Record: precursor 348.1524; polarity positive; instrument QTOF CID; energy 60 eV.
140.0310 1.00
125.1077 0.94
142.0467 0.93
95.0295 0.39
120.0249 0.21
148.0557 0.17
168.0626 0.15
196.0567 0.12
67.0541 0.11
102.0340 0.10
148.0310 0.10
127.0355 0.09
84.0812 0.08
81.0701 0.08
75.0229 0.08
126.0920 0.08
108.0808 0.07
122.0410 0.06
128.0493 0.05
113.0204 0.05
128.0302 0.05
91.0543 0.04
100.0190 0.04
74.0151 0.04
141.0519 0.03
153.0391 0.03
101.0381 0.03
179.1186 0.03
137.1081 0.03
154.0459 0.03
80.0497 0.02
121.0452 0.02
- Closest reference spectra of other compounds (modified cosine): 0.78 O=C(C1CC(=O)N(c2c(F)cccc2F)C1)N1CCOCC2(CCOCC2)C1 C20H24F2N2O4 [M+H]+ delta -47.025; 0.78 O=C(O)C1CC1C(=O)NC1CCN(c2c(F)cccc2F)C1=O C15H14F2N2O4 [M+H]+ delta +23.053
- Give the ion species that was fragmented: [M+H]+
- Mass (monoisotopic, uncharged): 347.1445
- From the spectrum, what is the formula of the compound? C18H19F2N3O2
- Give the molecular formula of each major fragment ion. 142.0467 C7H6F2N+; 140.0310 C7H4F2N+; 125.1077 C7H13N2+
- IHD? 10
- Substructure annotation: lactam; benzene ring; aryl fluoride
- Inferred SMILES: O=C1CC(c2nc(CC3CCCC3)no2)CN1c1c(F)cccc1F
- Molecule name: 4-[3-(cyclopentylmethyl)-1,2,4-oxadiazol-5-yl]-1-(2,6-difluorophenyl)pyrrolidin-2-one
